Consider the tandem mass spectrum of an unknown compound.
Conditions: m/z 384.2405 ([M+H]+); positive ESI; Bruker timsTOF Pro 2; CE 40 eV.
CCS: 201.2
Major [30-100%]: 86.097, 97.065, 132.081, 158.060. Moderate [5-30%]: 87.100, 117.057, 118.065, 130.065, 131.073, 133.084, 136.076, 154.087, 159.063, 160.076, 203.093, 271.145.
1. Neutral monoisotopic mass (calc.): 383.2321
2. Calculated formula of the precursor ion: C21H30N5O2+
3. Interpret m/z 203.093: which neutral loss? C11H19NO
4. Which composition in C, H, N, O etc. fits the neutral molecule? C21H29N5O2
5. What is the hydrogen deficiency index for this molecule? 10
6. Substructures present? amide, tertiary amine, benzene ring, piperidine
7. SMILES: Cc1cccc(-n2cc(C(=O)NCC3(N4CCCCC4)CCOCC3)nn2)c1
